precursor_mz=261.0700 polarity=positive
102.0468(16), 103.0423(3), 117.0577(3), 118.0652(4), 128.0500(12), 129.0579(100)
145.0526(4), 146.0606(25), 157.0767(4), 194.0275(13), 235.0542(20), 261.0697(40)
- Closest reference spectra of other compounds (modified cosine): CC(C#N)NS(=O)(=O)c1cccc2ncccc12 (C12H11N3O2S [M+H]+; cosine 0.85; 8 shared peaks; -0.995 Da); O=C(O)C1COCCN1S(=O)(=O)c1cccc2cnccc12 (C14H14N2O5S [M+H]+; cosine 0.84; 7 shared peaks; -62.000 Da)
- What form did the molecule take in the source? [M+H]+
- Anyone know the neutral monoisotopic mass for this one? 260.0619
- Composition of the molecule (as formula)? C13H12N2O2S
- Best-matching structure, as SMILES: C#CCN(C)S(=O)(=O)c1cccc2cnccc12
- MS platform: Bruker timsTOF Pro 2
- Which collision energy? stepped 20/40/60 eV
- Collision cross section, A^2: 156.2
